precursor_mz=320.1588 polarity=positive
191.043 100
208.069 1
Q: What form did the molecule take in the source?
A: [M+H]+
Q: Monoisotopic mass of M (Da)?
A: 319.1508
Q: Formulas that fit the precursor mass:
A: C17H22FN3S (-1.0 ppm), C14H20F3N3O2 (+2.4 ppm), C8H23ClFN7O3 (-6.2 ppm), C9H23F2N5O3S (+8.0 ppm), C20H18FN3 (+9.5 ppm); 31 CHNOPSFCl formulas within 10 ppm
Q: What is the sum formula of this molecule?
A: C14H20F3N3O2
Q: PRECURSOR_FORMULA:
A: C14H21F3N3O2+
Q: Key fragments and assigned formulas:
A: 191.043 C7H6F3N2O+
Q: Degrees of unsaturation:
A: 5
Q: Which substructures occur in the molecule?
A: amide; methoxy; pyrazole; trifluoromethyl
Q: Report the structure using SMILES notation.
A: COC1(C(C)NC(=O)c2cn(CC(F)(F)F)nc2C)CCC1
Q: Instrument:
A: Bruker timsTOF Pro 2
Q: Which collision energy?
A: 40 eV
Q: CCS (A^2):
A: 171.2
